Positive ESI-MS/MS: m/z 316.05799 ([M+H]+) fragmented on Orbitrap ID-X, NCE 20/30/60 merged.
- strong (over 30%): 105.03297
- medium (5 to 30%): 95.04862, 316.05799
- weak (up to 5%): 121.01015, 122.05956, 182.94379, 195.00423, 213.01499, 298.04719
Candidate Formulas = C12H14NO7P (-0.2 ppm), C11H10FN3O7 (+1.4 ppm), C15H13N3OS2 (+2.3 ppm); 37 CHNOPSFCl formulas within 5 ppm
Formula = C15H13N3OS2
Fragments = 298.04719 C15H12N3S2+; 195.00423 C8H7N2S2+; 122.05956 C7H8NO+; 105.03297 C7H5O+
Diagnostic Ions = 105.03297 = benzoyl
Name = N-benzoyl-N'-(3-cyano-4,5-dimethyl-2-thienyl)thiourea
Smiles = Cc1sc(NC(=S)NC(=O)c2ccccc2)c(C#N)c1C
